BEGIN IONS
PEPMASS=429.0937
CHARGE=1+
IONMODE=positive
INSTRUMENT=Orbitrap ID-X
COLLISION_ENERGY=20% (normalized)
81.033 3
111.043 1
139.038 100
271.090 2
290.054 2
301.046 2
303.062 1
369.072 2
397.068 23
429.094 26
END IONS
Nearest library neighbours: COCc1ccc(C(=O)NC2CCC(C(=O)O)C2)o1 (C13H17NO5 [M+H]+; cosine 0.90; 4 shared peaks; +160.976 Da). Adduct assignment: [M+H]+. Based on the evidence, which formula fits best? C21H20N2O4S2. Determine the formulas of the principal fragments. 397.068 C20H17N2O3S2+, 139.038 C7H7O3+, 81.033 C5H5O+. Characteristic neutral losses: CH4O (methanol) to 397.068. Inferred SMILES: COC(=O)c1ccc(CSc2nc3c(c(=O)n2-c2cc(C)cc(C)c2)SCC3)o1.
